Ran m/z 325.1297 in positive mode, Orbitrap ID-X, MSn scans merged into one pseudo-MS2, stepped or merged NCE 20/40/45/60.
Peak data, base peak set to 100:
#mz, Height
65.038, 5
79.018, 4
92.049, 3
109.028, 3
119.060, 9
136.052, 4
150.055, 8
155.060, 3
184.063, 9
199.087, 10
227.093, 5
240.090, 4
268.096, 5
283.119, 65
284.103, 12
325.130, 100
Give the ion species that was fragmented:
[M+H]+
Which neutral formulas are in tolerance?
C16H24Cl2F2 (+0.3 ppm), C17H16N4O3 (+0.6 ppm), C15H18F2N4S (+1.2 ppm); 25 CHNOPSFCl formulas within 5 ppm
Formula:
C17H16N4O3
Which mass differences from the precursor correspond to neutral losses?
C2H2O (ketene) to 283.119
SMILES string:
CC(=O)Nc1cc2nn(-c3ccc4c(c3)OCCO4)nc2cc1C
